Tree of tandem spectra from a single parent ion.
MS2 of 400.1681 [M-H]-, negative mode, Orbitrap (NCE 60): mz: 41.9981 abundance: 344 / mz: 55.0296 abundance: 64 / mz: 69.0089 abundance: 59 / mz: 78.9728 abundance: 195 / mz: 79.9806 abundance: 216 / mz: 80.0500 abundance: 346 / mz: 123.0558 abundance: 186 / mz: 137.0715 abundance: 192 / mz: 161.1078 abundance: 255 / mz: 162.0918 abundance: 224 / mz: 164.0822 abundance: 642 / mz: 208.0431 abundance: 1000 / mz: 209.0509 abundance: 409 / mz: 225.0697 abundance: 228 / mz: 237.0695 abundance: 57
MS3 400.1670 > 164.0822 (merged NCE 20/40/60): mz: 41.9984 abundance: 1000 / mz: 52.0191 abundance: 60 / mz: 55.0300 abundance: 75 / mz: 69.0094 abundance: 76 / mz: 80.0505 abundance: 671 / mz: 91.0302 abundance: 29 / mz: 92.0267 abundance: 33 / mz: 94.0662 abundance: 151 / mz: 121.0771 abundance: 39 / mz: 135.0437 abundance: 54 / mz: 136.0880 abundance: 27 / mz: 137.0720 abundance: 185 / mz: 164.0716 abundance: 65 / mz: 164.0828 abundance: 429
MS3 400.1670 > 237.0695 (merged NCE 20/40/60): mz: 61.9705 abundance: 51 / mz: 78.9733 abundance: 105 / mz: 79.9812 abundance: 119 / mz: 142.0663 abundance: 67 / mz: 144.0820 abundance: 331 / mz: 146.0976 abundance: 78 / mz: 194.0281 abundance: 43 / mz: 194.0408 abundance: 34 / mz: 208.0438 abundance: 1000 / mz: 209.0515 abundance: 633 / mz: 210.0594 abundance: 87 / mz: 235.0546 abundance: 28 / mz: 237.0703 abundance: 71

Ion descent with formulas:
C21H26N3O3S- -(C10H13NO)-> C11H13N2O2S-
{"formula": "C21H27N3O3S", "smiles": "CN(C)C(=O)c1cccc(CCNC2CCCc3ccc(S(N)(=O)=O)cc32)c1"}
